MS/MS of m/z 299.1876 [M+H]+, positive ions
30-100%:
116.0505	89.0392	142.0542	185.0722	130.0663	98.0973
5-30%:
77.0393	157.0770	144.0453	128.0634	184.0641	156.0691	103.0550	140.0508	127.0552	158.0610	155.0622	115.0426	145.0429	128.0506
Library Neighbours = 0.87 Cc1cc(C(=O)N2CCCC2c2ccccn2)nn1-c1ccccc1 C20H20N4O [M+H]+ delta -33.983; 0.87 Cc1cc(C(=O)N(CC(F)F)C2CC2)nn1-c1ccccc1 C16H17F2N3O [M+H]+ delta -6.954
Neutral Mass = 298.1794
Formula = C17H22N4O
Fragments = 185.0722 C11H9N2O+; 142.0542 C9H6N2+; 98.0973 C6H12N+
Diagnostic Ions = 77.0393 = phenyl
Smiles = Cc1cc(C(=O)NCC2CCNCC2)nn1-c1ccccc1
Instrument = Bruker timsTOF Pro 2
Collision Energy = 60 eV
Ccs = 175.5
